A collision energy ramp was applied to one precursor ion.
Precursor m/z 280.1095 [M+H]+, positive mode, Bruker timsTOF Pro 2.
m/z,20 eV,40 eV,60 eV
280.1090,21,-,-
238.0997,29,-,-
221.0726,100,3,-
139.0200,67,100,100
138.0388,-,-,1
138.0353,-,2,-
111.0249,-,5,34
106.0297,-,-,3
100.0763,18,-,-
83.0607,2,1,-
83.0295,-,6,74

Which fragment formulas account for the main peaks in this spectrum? 238.0997 C11H13FN3O2+, 221.0726 C11H10FN2O2+, 111.0249 C6H4FO+, 100.0763 C5H10NO+, 83.0295 C5H4F+. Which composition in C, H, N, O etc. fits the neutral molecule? C13H14FN3O3. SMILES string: CC(=O)NC(C)(C)c1noc(-c2ccc(O)cc2F)n1.
